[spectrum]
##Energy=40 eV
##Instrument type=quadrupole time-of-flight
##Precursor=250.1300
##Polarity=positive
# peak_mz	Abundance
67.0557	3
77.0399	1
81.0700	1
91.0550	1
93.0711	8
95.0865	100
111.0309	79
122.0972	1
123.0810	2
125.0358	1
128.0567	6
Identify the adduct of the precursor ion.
[M+H]+
Monoisotopic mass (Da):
249.1226
Formulas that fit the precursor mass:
C11H15N5O2 (+0.6 ppm), C11H23NOS2 (+2.5 ppm), C10H19NO6 (+6.0 ppm), C9H20N3O3P (-6.0 ppm); 8 CHNOPSFCl formulas within 10 ppm
Molecular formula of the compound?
C11H15N5O2
Substructure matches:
amide
Identify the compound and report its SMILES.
C(=O)(CC1=CCCCC1)Nc1nn[nH]c1C(N)=O
